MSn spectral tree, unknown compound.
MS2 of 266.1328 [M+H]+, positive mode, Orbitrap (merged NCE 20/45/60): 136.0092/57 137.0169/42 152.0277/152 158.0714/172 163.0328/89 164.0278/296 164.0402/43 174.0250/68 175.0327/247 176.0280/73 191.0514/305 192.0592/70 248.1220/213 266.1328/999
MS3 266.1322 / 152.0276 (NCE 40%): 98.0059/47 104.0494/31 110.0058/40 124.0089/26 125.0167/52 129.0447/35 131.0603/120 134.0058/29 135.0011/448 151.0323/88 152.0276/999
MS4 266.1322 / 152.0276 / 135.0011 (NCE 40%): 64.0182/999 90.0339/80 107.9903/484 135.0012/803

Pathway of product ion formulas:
C13H20N3OS+, minus C7H14O gives C6H6N3S+, minus H3N gives C6H3N2S+
1. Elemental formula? C13H19N3OS
2. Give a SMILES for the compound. CC(C)(C)CC(O)CNc1ncnc2ccsc12
